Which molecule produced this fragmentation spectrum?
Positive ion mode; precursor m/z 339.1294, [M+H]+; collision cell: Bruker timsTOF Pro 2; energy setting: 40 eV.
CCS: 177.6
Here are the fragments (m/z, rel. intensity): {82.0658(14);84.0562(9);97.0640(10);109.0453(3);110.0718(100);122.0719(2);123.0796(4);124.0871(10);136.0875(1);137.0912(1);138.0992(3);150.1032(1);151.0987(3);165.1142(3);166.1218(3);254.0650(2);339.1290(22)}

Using [M+H]+, the arithmetic 339.1294 - 1.0073 gives 338.1221 Da for M.
Of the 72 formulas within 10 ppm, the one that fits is C15H19FN4O2S (+2.5 ppm, RDBE 8).
Going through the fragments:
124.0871 C6H10N3+, loss of C9H10FNO2S
110.0718 C5H8N3+, loss of C10H12FNO2S
109.0453 C7H6F+, loss of C8H14N4O2S; fluorobenzyl
84.0562 C3H6N3+, loss of C12H14FNO2S
82.0658 C5H8N+, loss of C10H12FN3O2S
Spectrum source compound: Cc1cc(F)cc(S(=O)(=O)N2CCC(c3nncn3C)CC2)c1, C15H19FN4O2S.
